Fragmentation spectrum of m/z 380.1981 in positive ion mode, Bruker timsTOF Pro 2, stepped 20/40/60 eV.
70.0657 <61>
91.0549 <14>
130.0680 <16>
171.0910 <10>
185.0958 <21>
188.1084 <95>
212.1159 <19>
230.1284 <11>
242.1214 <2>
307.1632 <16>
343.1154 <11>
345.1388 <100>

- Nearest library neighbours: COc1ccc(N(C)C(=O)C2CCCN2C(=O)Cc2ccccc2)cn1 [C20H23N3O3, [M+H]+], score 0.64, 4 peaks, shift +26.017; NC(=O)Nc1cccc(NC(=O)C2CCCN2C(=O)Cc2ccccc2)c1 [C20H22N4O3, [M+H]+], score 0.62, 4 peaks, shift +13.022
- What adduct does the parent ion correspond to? [M+H]+
- Possible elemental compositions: C22H25N3O3 (+3.2 ppm), C14H26F5N3O3 (+3.7 ppm), C17H26ClN7O (+5.5 ppm); 56 CHNOPSFCl formulas within 10 ppm
- Formula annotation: C22H25N3O3
- What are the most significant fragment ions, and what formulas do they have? 188.1084 C12H14NO+, 130.0680 C9H8N+, 91.0549 C7H7+, 70.0657 C4H8N+
- SMILES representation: CC(=O)N(C)c1cccc(NC(=O)C2CCCN2C(=O)Cc2ccccc2)c1
- What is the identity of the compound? N-[3-(N-methylacetamido)phenyl]-1-(2-phenylacetyl)pyrrolidine-2-carboxamide
